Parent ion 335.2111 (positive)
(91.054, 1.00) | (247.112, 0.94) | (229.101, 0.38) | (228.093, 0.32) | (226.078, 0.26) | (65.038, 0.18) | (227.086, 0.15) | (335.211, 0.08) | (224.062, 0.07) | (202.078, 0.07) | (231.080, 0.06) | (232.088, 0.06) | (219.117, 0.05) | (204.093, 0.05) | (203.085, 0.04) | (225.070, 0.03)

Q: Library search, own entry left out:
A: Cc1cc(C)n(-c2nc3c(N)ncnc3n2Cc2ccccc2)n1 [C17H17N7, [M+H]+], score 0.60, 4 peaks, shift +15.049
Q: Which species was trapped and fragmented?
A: [M+H]+
Q: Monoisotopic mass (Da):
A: 334.2045
Q: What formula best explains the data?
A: C22H26N2O
Q: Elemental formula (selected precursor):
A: C22H27N2O+
Q: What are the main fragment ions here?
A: 247.112 C18H15O+, 229.101 C18H13+, 228.093 C18H12+, 227.086 C18H11+, 91.054 C7H7+
Q: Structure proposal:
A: CN(C)CCNCc1c(OCc2ccccc2)ccc2ccccc12
Q: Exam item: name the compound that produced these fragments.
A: N-{[2-(benzyloxy)-1-naphthyl]methyl}-N-[2-(dimethylamino)ethyl]amine
Q: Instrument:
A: Orbitrap ID-X, MSn scans merged into one pseudo-MS2
Q: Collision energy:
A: NCE 15/20/40/60 merged
